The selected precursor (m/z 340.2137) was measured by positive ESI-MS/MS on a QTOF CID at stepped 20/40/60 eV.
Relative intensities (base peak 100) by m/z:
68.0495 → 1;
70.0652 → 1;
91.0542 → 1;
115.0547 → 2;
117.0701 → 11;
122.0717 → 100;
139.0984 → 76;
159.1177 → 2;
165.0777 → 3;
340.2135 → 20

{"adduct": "[M+H]+", "formula": "C19H25N5O", "groups": "urea; benzene ring", "smiles": "CC1(CNC(=O)NC2CCCn3ncnc32)CCCc2ccccc21"}
